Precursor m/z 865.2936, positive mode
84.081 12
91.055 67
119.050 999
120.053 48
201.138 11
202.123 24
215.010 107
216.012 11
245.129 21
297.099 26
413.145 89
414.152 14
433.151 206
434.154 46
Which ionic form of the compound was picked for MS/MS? [2M+H]+
Molecular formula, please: C21H22F2N4O2S
Calculated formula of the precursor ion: C42H45F4N8O4S2+
Propose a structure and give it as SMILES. Cc1ccc(C(=O)N2CCC(NC(=O)c3cc4c(C(F)F)nn(C)c4s3)CC2)cc1
Instrument: Bruker timsTOF Pro 2
CE: 60 eV
CCS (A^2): 283.1
